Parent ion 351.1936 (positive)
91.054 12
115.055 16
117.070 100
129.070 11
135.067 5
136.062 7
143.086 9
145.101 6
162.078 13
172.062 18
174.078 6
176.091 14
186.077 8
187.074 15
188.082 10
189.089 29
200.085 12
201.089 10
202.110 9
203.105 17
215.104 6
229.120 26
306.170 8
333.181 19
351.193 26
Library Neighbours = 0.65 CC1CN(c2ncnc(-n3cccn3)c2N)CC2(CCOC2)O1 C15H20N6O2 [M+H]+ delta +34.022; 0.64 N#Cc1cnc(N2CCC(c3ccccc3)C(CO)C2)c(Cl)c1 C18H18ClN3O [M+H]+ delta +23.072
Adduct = [M+H]+
Candidate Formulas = C16H31FN2OS2 (+0.4 ppm), C19H22N6O (+2.3 ppm), C17H32FO2PS (+5.3 ppm), C14H28FN4O3P (-5.7 ppm), C18H29F3OS (-8.0 ppm); 41 CHNOPSFCl formulas within 10 ppm
Formula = C19H22N6O
Smiles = Nc1c(N2CCC(c3ccccc3)C(CO)C2)ncnc1-n1cccn1
Name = [(3R,4R)-1-[5-amino-6-(1H-pyrazol-1-yl)pyrimidin-4-yl]-4-phenylpiperidin-3-yl]methanol
Instrument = Bruker timsTOF Pro 2
Collision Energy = 40 eV
Ccs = 183.3
